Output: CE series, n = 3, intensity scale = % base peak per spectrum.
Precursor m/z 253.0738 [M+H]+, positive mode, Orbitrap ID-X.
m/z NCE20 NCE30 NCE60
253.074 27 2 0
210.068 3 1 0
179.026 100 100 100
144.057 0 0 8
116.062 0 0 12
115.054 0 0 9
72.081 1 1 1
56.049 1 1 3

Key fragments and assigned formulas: 179.026 C10H8ClO+; 116.062 C9H8+
Which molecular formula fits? C12H13ClN2O2
Which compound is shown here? 4-chloro-9,10-dimethyl-8-oxa-10,12-diazatricyclo[7.3.1.0,2,7]trideca-2,4,6-trien-11-one
Compound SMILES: c1c(Cl)ccc2c1C1CC(C)(O2)N(C)C(=O)N1
